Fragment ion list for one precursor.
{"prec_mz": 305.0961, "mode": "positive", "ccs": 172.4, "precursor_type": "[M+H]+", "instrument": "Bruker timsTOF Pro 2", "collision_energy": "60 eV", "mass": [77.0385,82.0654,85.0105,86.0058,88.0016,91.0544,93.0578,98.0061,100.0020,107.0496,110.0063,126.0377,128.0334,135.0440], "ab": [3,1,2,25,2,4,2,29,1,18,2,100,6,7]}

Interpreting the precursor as [M+H]+ gives M = 305.0961 - 1.0073, i.e. 304.0888 Da.
59 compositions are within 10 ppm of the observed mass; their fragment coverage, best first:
C15H16N2O3S +2.2 ppm, 100%
C10H11F3N6O2 -2.4 ppm, 100%
C12H14F2N2O5 +5.7 ppm, 100%
Coverage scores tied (C15H16N2O3S, C10H11F3N6O2); formula set to C15H16N2O3S (+2.2 ppm, RDBE 9).
Breaking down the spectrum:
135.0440 C8H7O2+, loss of C7H10N2OS
126.0377 C6H8NS+, loss of C9H9NO3
107.0496 C7H7O+, loss of C8H10N2O2S
91.0544 C7H7+, loss of C8H10N2O3S; benzyl/tropylium
86.0058 C3H4NS+, loss of C12H13NO3
77.0385 C6H5+, loss of C9H12N2O3S; phenyl
Give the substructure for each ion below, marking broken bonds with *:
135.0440 *Cc1ccc(C(=O)O)cc1
126.0377 *C(C)(C)c1nccs1
107.0496 *C(=O)c1ccc(*)cc1
91.0544 *Cc1ccc(*)cc1
Our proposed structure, CC(C)(NC(=O)Cc1ccc(C(=O)O)cc1)c1nccs1, matches the formula C15H16N2O3S.
